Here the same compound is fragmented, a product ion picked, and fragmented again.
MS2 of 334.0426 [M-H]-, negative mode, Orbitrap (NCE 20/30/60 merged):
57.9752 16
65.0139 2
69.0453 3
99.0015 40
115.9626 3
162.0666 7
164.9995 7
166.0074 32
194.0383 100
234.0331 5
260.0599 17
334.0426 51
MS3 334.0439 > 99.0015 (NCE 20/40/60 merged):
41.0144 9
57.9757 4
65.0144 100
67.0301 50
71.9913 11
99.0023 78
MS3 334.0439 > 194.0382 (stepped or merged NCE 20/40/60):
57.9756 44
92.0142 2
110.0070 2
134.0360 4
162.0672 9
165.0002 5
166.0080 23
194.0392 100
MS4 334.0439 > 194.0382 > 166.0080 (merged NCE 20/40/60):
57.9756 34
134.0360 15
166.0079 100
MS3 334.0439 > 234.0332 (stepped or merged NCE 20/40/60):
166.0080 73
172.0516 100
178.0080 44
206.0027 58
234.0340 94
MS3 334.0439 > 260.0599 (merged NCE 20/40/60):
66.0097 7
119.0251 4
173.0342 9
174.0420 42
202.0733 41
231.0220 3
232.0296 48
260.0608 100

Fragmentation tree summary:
C13H12N5O2S2- -(C10H9N3O2S)-> C3H3N2S-
C13H12N5O2S2- -(C5H4N2OS)-> C8H8N3OS- -(C2H4)-> C6H4N3OS-
C13H12N5O2S2- -(C3H4N2S)-> C10H8N3O2S-
Which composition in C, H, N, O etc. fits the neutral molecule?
C13H13N5O2S2
Molecular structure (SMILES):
C(C)n1c(SCC(=O)Nc2nccs2)nnc1-c1ccco1
What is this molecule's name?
2-{[4-ethyl-5-(furan-2-yl)-4H-1,2,4-triazol-3-yl]sulfanyl}-N-(1,3-thiazol-2-yl)acetamide
